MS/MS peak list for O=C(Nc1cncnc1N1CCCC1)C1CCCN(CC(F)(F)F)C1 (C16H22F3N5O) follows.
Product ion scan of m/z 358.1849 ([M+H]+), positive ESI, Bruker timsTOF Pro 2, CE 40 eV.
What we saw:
**short [below 5%]** 110.0217,138.0533,149.0467,150.1027,192.0634,194.0792
**medium [5-30%]** 126.0534,177.1139
**tall [above 30% of base peak]** 165.1140,166.0844,191.0930,358.1861
CCS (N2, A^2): 176.9
